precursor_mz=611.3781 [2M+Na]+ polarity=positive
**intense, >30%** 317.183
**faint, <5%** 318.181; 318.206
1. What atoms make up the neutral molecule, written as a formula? C16H26N2O3
2. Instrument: Bruker timsTOF Pro 2
3. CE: 40 eV
4. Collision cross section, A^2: 246.5
